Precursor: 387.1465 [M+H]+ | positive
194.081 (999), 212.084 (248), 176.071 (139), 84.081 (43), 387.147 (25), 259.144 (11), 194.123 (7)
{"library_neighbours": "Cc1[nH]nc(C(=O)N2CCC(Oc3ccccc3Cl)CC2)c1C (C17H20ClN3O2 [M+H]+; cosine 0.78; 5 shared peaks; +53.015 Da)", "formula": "C21H23ClN2O3", "fragments": "212.084 C11H15ClNO+, 176.071 C10H10NO2+, 84.081 C5H10N+", "smiles": "O=C(c1cc2c([nH]c1=O)CCCC2)N1CCCC(Oc2ccccc2Cl)C1", "instrument": "Orbitrap ID-X", "collision_energy": "NCE 30"}
